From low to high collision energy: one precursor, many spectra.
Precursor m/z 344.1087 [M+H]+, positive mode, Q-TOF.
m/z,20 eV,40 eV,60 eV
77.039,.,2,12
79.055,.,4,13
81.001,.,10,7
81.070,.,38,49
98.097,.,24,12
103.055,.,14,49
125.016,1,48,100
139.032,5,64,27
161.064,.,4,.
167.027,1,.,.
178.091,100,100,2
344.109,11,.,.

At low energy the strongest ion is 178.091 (C7H16NO2S+), but at high energy 125.016 (C7H6Cl+) outgrows it.
- Give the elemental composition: C16H22ClNO3S
- Identity: 3-(4-chlorophenyl)-N-[(1R,2R)-2-methanesulfonylcyclohexyl]propanamide
- Any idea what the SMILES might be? CS(=O)(=O)C1CCCCC1NC(=O)CCc1ccc(Cl)cc1
